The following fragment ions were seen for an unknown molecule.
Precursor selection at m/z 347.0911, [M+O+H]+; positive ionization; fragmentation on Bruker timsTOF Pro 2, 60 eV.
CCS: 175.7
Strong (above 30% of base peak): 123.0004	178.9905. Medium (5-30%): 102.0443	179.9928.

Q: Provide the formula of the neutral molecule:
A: C16H15ClN4O2
Q: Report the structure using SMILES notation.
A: O=C(c1oc2ccccc2c1Cl)N1CCN(c2ncc[nH]2)CC1
Q: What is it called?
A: 1-(3-chloro-1-benzofuran-2-carbonyl)-4-(1H-imidazol-2-yl)piperazine
